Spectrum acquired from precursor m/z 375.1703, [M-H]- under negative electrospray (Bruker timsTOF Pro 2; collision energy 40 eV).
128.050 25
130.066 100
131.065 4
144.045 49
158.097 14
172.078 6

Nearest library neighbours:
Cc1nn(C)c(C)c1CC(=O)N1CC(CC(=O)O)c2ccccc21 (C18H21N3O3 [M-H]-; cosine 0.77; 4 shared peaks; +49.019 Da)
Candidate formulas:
C18H33ClN2S2 (+0.6 ppm), C15H25F5N2O3 (-2.5 ppm), C23H24N2O3 (-3.0 ppm); 79 CHNOPSFCl formulas within 10 ppm
What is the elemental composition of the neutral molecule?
C23H24N2O3
Can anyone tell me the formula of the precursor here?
C23H23N2O3-
Annotate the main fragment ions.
144.045 C9H6NO-, 130.066 C9H8N-, 128.050 C9H6N-
Structure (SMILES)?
O=C(C1CCCN1C(=O)c1ccccc1O)N1CC2(CCC2)c2ccccc21
Any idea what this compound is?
2-[2-({1',2'-dihydrospiro[cyclobutane-1,3'-indol]-1'-yl}carbonyl)pyrrolidine-1-carbonyl]phenol
